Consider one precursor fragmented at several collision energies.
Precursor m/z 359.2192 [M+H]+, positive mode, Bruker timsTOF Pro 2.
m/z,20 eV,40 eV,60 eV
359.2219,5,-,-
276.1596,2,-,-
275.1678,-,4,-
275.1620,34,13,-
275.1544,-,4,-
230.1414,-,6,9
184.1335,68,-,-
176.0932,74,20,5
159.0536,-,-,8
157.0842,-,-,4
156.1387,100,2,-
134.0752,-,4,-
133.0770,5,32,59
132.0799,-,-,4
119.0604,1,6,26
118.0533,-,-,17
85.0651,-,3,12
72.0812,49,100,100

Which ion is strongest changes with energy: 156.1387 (C9H18NO+) at the low end, 72.0812 (C4H10N+) at the high end.
{"fragments": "275.1620 C13H19N6O+; 184.1335 C10H18NO2+; 176.0932 C8H10N5+; 156.1387 C9H18NO+; 119.0604 C7H7N2+; 118.0533 C7H6N2+; 85.0651 C5H9O+; 72.0812 C4H10N+", "formula": "C18H26N6O2", "smiles": "CC(C)CC(=O)NC(C(=O)Nc1cccc(-c2nnnn2C)c1)C(C)C", "name": "3-methyl-N-[3-(1-methyl-1H-1,2,3,4-tetrazol-5-yl)phenyl]-2-(3-methylbutanamido)butanamide"}
